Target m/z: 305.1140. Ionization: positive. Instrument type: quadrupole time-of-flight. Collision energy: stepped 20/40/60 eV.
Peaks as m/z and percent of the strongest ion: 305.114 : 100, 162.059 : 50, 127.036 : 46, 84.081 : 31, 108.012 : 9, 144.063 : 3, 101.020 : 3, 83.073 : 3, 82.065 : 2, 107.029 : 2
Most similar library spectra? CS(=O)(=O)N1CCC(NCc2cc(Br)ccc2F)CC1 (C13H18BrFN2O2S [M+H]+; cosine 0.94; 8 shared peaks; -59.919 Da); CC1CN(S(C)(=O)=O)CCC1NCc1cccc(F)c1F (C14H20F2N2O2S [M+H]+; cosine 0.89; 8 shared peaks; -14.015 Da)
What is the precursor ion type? [M+H]+
Monoisotopic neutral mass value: 304.1057
Which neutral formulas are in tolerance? C13H18F2N2O2S (+3.3 ppm), C13H21FN2OS2 (-4.0 ppm), C9H17N6O4P (+6.0 ppm); 49 CHNOPSFCl formulas within 10 ppm
Formula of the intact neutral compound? C13H18F2N2O2S
Annotate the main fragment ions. 162.059 C6H12NO2S+, 144.063 C7H8F2N+, 127.036 C7H5F2+, 108.012 C2H6NO2S+, 84.081 C5H10N+
Indicative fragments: 84.081 = tetrahydropyridinium (piperidine type)
Suggested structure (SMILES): CS(=O)(=O)N1CCC(NCc2cc(F)ccc2F)CC1
